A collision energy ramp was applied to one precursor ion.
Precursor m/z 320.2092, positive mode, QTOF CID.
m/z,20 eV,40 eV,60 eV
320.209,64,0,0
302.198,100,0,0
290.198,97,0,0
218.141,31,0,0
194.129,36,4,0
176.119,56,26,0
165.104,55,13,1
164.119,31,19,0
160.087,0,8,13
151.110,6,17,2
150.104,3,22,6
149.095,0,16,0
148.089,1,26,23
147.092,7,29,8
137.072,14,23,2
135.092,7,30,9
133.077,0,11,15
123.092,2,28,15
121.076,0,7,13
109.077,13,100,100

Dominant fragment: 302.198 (C16H24N5O+) at low energy, 109.077 (C6H9N2+) at high energy.
Ionization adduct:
[M+H]+
Identify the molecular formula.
C16H25N5O2
Tentative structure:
CCCCc1nc(CNC2CCOC2c2cnn(C)c2C)no1
